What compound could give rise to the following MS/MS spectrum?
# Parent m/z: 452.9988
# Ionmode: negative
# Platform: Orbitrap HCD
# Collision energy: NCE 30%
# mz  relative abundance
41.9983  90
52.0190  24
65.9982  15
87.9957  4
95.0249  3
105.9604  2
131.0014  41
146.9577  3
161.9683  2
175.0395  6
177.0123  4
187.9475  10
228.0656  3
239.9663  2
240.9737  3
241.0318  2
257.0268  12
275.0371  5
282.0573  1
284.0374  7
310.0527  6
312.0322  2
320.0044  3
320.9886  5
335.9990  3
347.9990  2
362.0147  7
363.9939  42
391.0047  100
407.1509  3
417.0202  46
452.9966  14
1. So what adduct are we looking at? [M-H]-
2. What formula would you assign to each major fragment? 417.0202 C18H13N2O6S2-; 187.9475 C5H2NO3S2-; 131.0014 C4H4ClN2O-; 87.9957 C3H3ClN-; 65.9982 C3NO-; 52.0190 C3H2N-
3. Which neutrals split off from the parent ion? ClH (hydrogen chloride) to 417.0202
4. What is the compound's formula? C18H15ClN2O6S2
5. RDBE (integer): 12
6. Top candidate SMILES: Cc1cc2c(cc1CC(=O)c1sccc1S(=O)(=O)Nc1onc(C)c1Cl)OCO2
7. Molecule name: Sitaxsentan
